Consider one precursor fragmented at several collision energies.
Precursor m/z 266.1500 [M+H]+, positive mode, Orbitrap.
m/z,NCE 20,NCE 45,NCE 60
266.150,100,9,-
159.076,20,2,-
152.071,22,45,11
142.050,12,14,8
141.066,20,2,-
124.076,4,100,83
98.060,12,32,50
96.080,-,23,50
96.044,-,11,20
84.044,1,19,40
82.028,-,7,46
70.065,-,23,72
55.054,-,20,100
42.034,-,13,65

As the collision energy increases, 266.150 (C13H20N3O3+) gives way to 55.054 (C4H7+) as the dominant ion.
{"fragments": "152.071 C8H10NO2+, 141.066 C6H9N2O2+, 124.076 C7H10NO+, 98.060 C5H8NO+, 96.080 C6H10N+, 96.044 C5H6NO+, 84.044 C4H6NO+, 82.028 C4H4NO+", "formula": "C13H19N3O3", "smiles": "Cc1nc(C(C)C)oc1C(=O)N1CCC(C(N)=O)C1"}
